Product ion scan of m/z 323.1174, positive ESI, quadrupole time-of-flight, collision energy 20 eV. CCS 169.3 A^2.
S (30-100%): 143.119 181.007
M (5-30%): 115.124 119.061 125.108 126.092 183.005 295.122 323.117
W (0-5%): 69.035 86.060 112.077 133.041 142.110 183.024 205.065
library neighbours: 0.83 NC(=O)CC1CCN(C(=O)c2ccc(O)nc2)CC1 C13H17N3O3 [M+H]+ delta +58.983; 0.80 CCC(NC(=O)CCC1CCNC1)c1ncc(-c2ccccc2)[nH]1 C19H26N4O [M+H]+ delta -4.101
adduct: [M+H]+
neutral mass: 322.1100
candidate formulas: C14H18N4O3S (+0.5 ppm), C11H16F2N4O5 (+3.9 ppm), C13H22O7S (+4.7 ppm), C12H20F5O2P (-6.2 ppm); 60 CHNOPSFCl formulas within 10 ppm
formula: C14H18N4O3S
fragments: 295.122 C13H19N4O2S+; 181.007 C7H5N2O2S+; 143.119 C7H15N2O+; 126.092 C7H12NO+; 125.108 C7H13N2+
smiles: CN1CCN(S(=O)(=O)c2c[nH]c3ncccc23)C(C)(C)C1=O
